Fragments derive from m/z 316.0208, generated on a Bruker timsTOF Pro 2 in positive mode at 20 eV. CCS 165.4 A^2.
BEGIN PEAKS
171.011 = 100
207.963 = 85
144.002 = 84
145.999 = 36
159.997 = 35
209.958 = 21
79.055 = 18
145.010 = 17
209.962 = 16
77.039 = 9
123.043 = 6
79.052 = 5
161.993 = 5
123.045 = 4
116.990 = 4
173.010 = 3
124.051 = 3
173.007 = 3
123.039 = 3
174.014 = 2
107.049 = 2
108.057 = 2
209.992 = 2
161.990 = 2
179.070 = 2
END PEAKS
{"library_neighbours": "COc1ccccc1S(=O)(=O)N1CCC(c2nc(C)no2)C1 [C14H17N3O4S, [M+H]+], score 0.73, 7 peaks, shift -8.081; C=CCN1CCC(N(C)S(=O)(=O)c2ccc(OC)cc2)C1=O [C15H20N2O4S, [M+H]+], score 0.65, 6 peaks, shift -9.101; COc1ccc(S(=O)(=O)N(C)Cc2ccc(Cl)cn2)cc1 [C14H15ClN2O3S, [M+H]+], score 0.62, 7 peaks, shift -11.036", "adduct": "[M+H]+", "formula": "C13H11ClFNO3S", "precursor_ion": "C13H12ClFNO3S+", "smiles": "COc1ccccc1S(=O)(=O)Nc1ccc(F)c(Cl)c1", "name": "N-(3-chloro-4-fluorophenyl)-2-methoxybenzene-1-sulfonamide"}
